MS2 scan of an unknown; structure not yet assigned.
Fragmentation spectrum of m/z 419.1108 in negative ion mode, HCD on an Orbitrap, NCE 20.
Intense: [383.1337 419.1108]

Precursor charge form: [M+Cl]-
Losses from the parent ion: ClH (hydrogen chloride) to 383.1337
Candidate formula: C17H19F3N4O3
Structure, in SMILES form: O=C(CCn1ccnn1)NC1(c2cccc(OC(F)(F)F)c2)CCOCC1
